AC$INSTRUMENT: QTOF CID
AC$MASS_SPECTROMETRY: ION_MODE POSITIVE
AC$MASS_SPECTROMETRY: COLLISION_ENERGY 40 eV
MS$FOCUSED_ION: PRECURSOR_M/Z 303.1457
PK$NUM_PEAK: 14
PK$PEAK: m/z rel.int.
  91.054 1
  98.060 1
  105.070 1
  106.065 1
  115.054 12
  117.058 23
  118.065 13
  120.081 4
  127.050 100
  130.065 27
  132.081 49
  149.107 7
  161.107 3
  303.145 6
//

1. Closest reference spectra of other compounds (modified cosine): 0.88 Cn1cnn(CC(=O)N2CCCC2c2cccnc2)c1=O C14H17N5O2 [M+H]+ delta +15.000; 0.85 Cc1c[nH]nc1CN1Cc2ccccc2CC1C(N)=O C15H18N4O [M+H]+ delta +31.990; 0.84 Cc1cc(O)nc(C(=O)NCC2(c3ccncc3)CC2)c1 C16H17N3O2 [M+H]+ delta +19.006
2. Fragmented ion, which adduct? [M+H]+
3. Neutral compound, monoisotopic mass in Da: 302.1379
4. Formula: C15H18N4O3
5. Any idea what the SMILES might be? N1(C)C(=O)CN(CC(=O)N2CCCC2c2cccnc2)C1=O
